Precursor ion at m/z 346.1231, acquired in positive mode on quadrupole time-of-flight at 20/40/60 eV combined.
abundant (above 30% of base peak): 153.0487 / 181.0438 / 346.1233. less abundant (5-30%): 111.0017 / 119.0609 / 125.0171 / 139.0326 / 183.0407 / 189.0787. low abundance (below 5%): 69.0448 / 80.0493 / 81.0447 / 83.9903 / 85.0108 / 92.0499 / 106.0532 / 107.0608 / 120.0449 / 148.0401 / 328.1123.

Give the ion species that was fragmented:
[M+H]+
Formulas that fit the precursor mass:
C17H19N3O3S (+3.2 ppm), C14H23ClF3NOS (+5.0 ppm), C22H19NOS (-8.4 ppm); 70 CHNOPSFCl formulas within 10 ppm
Which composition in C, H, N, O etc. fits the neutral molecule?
C17H19N3O3S
What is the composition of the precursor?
C17H20N3O3S+
Peak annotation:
189.0787 C11H11NO2+, 181.0438 C8H9N2OS+, 153.0487 C7H9N2S+, 125.0171 C5H5N2S+, 111.0017 C4H3N2S+
Enter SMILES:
O=C(CSc1nccn1C1CC1)Nc1ccc2c(c1)OCCCO2
